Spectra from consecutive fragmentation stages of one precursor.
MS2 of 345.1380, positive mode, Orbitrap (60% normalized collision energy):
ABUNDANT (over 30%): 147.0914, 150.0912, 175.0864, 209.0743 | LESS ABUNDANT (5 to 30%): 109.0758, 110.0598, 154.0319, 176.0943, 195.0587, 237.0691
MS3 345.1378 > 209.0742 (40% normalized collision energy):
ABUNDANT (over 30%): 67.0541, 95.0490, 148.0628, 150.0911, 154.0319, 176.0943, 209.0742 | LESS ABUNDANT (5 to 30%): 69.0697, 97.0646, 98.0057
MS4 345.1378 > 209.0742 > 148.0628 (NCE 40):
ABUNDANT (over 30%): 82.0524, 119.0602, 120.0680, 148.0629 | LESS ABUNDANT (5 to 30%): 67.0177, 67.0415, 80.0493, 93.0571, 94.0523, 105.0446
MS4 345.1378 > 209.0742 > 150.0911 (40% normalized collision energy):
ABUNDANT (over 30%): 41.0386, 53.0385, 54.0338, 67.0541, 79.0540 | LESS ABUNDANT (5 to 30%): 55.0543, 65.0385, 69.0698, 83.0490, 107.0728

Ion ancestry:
C17H21N4O2S+ -(C7H8N2O)-> C10H13N2OS+ -(C2H5S)-> C8H8N2O+
C17H21N4O2S+ -(C7H8N2O)-> C10H13N2OS+ -(CHNS)-> C9H12NO+
How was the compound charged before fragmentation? [M+H]+. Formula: C17H20N4O2S. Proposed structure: Cc1cccnc1NC(=O)CC1CSc2nc(C(C)C)cc(=O)n21.
